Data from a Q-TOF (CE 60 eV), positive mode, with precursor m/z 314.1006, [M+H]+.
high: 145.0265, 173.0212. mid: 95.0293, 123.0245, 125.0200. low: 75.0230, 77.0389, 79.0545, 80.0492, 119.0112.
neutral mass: 313.0926
candidate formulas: C15H14F3NO3 (+2.4 ppm), C15H17F2NO2S (-4.7 ppm), C10H15ClF3N5O (+5.1 ppm), C9H17ClFN5O4 (-6.3 ppm); 52 CHNOPSFCl formulas within 10 ppm
formula: C15H14F3NO3
precursor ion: C15H15F3NO3+
fragments: 173.0212 C8H4F3O+, 145.0265 C7H4F3+, 125.0200 C7H3F2+, 123.0245 C7H4FO+, 95.0293 C6H4F+, 77.0389 C6H5+
diagnostic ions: 77.0389 = phenyl
rdbe: 8
groups: carboxylic acid; amide; benzene ring; pyrrolidine; aryl fluoride
smiles: O=C(O)C1CC2CCC1N2C(=O)c1ccc(C(F)F)cc1F
